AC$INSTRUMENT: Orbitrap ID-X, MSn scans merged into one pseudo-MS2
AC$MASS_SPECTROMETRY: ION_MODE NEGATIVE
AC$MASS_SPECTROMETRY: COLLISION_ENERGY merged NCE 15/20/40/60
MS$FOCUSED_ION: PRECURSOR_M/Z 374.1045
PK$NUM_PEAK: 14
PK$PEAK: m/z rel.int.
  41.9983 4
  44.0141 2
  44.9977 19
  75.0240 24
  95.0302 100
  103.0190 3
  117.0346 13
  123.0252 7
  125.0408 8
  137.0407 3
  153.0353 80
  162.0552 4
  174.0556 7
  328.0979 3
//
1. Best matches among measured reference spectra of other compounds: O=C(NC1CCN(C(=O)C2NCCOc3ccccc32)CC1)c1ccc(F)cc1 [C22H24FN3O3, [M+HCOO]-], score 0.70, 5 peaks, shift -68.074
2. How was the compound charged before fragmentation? [M+HCOO]-
3. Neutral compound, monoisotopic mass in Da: 329.1063
4. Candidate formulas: C18H16FNO4 (-0.1 ppm), C12H17FN5O3P (+3.0 ppm), C21H15NO3 (+3.4 ppm); 31 CHNOPSFCl formulas within 5 ppm
5. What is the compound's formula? C18H16FNO4
6. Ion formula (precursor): C19H17FNO6-
7. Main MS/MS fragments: 153.0353 C8H6FO2-; 95.0302 C6H4F-; 75.0240 C6H3-
8. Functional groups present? ester; amide; ketone; benzene ring; aryl fluoride
9. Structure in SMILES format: c1cc(F)ccc1C(=O)COC(=O)CNC(=O)Cc1ccccc1
